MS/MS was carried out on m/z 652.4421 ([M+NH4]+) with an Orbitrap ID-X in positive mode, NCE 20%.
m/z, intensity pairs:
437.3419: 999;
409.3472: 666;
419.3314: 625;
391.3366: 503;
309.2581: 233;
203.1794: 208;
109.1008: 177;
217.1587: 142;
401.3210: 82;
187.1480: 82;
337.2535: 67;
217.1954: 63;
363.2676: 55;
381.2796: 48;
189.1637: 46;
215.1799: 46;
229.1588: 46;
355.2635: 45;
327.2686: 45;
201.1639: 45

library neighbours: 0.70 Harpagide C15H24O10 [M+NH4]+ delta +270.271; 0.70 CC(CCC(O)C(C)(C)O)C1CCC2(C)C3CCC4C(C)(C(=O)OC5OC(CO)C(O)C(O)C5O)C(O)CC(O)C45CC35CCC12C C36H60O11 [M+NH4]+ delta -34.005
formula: C36H58O9
rdbe: 8
class: Steroids and steroid derivatives / Cucurbitacins
smiles: OC1C(O)C(CO)OC(OC2C=C3C(CCC(O)C3(C)C)C3(C=O)CCC4(C)C(C(C)CC=CC(C)(C)O)CCC4(C)C23)C1O
name: Momordicoside L
main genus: Momordica
